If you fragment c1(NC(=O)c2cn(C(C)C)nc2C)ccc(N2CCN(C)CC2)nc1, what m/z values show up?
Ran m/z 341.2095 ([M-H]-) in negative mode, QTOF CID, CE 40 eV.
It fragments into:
123.093 [1.000] (C7H11N2-);
191.128 [0.373];
257.129 [0.104] (C13H15N5O-);
282.134 [0.198];
299.164 [0.180] (C15H19N6O-);
339.199 [0.098];
341.212 [0.386] (C18H25N6O-)
